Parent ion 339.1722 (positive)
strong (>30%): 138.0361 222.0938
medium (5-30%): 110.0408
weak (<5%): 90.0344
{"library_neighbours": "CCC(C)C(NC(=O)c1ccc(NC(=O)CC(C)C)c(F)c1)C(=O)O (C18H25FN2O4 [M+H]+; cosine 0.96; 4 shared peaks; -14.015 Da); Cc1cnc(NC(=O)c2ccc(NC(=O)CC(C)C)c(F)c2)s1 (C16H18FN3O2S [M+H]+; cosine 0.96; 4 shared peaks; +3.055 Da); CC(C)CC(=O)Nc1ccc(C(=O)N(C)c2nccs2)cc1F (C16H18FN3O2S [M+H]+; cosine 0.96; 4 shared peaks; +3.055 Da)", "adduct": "[M+H]+", "candidate_formulas": "C11H27N6O2PS (-1.4 ppm), C17H23FN2O4 (+2.2 ppm), C10H26N8OS2 (-6.4 ppm), C15H23ClN6O (+8.1 ppm), C14H23N6O2P (+8.6 ppm); 45 CHNOPSFCl formulas within 10 ppm", "formula": "C17H23FN2O4", "precursor_ion": "C17H24FN2O4+", "fragments": "222.0938 C12H13FNO2+; 138.0361 C7H5FNO+; 110.0408 C6H5FN+", "smiles": "N(C(=O)CC(C)C)c1ccc(C(=O)NC(C(=O)O)C(C)C)cc1F", "instrument": "Bruker timsTOF Pro 2", "collision_energy": "20/40/60 eV combined", "ccs": "188.7"}
